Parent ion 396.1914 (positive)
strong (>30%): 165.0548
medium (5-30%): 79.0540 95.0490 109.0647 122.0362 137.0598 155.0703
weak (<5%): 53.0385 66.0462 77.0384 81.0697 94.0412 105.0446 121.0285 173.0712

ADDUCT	[M+H]+
CANDIDATE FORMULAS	C22H25N3O4 (-1.0 ppm), C16H34N3O2PS2 (+2.8 ppm), C15H22FN9O3 (+2.9 ppm); 42 CHNOPSFCl formulas within 5 ppm
FORMULA	C22H25N3O4
FRAGMENTS	165.0548 C9H9O3+, 137.0598 C8H9O2+, 122.0362 C7H6O2+, 95.0490 C6H7O+, 79.0540 C6H7+
SMILES	COc1ccc(C(=O)N2CCN(c3ccc4c(c3)CCC(=O)N4)CC2)cc1OC
NAME	vesnarinone
INSTRUMENT	Orbitrap ID-X
COLLISION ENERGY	60% (normalized)
